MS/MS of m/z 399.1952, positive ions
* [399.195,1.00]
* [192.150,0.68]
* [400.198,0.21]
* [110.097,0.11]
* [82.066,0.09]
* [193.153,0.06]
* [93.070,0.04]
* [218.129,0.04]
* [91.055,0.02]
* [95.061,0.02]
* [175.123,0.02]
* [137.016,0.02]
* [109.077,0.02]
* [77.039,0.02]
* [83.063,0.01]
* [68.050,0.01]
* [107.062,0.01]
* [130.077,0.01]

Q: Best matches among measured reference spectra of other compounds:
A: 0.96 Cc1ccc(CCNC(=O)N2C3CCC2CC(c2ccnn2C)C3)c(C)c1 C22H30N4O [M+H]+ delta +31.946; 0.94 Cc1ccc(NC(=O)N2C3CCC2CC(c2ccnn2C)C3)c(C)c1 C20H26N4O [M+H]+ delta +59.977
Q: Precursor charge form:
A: [M+H]+
Q: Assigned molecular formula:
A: C22H27ClN4O
Q: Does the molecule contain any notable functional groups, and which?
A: urea, benzene ring, piperidine, pyrrolidine, pyrazole, aryl chloride
Q: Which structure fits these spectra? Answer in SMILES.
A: Cn1nccc1C1CC2CCC(C1)N2C(=O)NCC1(c2ccc(Cl)cc2)CC1
Q: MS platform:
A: Bruker timsTOF Pro 2
Q: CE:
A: stepped 20/40/60 eV
Q: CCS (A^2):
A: 188.0
